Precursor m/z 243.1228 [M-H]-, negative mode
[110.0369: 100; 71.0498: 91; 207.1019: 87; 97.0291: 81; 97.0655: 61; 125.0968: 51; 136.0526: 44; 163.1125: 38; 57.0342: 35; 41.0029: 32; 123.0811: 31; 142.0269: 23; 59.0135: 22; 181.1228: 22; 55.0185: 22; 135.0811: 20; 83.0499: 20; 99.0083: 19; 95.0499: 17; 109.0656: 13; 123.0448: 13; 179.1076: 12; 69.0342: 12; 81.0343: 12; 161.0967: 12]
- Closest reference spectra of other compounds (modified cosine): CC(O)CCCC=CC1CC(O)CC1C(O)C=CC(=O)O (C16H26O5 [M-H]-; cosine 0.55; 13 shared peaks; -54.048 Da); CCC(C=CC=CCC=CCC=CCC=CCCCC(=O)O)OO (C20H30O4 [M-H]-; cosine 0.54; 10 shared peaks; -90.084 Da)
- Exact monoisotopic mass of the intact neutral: 244.1311
- Predicted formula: C12H20O5
- Formula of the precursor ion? C12H19O5-
- Write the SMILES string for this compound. O=C(O)CCCCCCCC(=O)CCC(=O)O
- Common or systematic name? 4-Oxododecanedioic acid
- Where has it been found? Fusarium fujikuroi
- Instrument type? Orbitrap ID-X
- Which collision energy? NCE 60
